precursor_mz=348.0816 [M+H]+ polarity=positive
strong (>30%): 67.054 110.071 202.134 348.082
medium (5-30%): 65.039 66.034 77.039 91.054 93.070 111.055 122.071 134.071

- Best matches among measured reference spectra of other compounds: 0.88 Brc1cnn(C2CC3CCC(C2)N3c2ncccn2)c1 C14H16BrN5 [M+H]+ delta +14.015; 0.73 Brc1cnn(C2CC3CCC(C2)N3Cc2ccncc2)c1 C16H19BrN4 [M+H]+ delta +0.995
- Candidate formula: C15H18BrN5
- Which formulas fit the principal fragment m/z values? 202.134 C12H16N3+, 134.071 C7H8N3+, 110.071 C5H8N3+, 93.070 C7H9+, 91.054 C7H7+, 67.054 C5H7+, 66.034 C4H4N+, 65.039 C5H5+
- Determine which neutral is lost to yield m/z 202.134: C3H3BrN2
- Annotation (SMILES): C12CCC(CC(n3cc(Br)cn3)C1)N2c1cncc(C)n1
- Instrument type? Orbitrap ID-X, MSn scans merged into one pseudo-MS2
- Energy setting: NCE 20/30/40/60 merged
